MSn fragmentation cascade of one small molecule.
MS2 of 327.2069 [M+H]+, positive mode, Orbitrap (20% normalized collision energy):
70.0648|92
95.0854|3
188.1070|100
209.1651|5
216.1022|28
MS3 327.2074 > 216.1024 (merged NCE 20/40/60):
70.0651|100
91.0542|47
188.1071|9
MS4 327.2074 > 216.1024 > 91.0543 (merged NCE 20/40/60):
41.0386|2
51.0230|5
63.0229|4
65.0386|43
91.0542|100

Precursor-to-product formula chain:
C20H27N2O2+ -(C7H13N)-> C13H14NO2+ -(C6H7NO2)-> C7H7+
FORMULA: C20H26N2O2
SMILES: C1CCC(C(=O)NCC2(C3CC3)CC2)N1C(=O)Cc1ccccc1
